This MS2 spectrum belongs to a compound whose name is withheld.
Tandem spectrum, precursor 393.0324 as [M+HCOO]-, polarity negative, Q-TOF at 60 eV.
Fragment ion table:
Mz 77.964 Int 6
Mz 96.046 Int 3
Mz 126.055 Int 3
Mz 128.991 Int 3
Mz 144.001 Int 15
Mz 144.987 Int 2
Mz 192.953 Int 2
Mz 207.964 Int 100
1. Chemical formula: C13H14ClFN2O4S
2. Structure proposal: O=C1NCC(O)CC12CN(S(=O)(=O)c1ccc(F)c(Cl)c1)C2
